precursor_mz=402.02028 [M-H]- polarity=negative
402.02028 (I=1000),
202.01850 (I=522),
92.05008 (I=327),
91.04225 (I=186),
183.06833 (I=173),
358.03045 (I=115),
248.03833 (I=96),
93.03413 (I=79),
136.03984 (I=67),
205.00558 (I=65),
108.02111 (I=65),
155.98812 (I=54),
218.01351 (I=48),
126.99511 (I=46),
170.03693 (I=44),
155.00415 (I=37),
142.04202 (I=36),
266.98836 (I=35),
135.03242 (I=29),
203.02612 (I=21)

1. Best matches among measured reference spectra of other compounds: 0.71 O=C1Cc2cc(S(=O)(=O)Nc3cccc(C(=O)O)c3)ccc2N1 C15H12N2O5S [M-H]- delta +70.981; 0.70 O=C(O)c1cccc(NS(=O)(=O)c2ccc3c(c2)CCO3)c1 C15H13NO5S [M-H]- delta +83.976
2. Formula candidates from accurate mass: C15H12F3N3O3S2 (+0.8 ppm), C19H14ClNO5S (-1.4 ppm), C9H13F3N7O2PS2 (+3.4 ppm); 119 CHNOPSFCl formulas within 5 ppm
3. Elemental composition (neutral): C19H14ClNO5S
4. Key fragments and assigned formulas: 202.01850 C7H8NO4S-, 92.05008 C6H6N-, 91.04225 C6H5N-
5. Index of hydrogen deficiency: 13
6. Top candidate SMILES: O=C(O)c1cccc(NS(=O)(=O)c2ccc(Oc3ccccc3Cl)cc2)c1
7. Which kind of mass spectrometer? Orbitrap ID-X
8. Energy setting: stepped or merged NCE 20/45/60
